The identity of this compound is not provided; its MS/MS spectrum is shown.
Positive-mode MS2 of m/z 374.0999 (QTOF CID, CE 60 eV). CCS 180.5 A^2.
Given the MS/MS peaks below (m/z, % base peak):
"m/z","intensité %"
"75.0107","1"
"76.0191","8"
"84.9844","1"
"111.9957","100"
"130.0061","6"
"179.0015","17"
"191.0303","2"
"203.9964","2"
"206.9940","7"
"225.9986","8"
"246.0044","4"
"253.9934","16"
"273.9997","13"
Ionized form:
[M+H]+
Exact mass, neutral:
373.0917
Deduce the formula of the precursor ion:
C15H16ClF3N5O+
Which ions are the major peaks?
273.9997 C10H4ClF3N3O+; 253.9934 C10H3ClF2N3O+; 246.0044 C9H4ClF3N3+
Give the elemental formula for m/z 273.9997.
C10H4ClF3N3O+
Determine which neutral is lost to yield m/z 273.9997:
C5H12N2
MolecularFormula:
C15H15ClF3N5O
Double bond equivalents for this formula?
9
List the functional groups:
amide, secondary amine, pyridine, pyrazole, trifluoromethyl, aryl chloride
Translate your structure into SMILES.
O=C(c1cnn(-c2ncccc2Cl)c1C(F)(F)F)N1CCCNCC1
